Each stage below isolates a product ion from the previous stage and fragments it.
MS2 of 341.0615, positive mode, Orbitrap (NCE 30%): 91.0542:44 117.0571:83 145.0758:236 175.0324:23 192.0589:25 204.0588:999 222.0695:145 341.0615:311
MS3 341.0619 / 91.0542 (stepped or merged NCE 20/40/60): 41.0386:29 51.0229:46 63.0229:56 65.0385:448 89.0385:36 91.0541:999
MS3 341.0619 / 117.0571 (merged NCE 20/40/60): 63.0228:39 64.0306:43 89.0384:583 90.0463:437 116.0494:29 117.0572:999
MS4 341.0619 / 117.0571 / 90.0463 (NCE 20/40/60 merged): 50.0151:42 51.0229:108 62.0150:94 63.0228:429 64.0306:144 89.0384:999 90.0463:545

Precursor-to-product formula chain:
C17H14ClN4S+, minus C10H7ClN4S gives C7H7+
C17H14ClN4S+, minus C9H7ClN3S gives C8H7N+, minus CHN gives C7H6+
Adduct: [M+H]+
Formula: C17H13ClN4S
Smiles: Clc1ccc(C2=CSc3nnc(Cc4ccccc4)n3N2)cc1
